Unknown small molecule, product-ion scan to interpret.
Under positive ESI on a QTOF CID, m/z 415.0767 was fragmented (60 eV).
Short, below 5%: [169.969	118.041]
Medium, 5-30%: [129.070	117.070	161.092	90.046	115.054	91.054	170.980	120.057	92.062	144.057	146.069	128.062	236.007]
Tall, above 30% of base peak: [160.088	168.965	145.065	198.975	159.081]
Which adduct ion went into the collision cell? [M+H]+
Neutral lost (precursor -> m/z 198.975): C11H12N4O
Predicted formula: C19H19BrN4O2
What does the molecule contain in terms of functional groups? methoxy; tertiary amine; benzene ring; pyridine; pyrrolidine; aryl bromide
Structure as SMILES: COc1ccc(Br)cc1C1CCCN1Cc1nc(-c2ccccn2)no1
